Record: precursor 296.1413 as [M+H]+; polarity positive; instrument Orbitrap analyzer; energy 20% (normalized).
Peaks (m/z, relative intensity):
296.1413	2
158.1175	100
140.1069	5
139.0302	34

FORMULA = C14H18FN3O3
SMILES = O=C(O)CCC1CCCN(C(=O)Nc2cncc(F)c2)C1
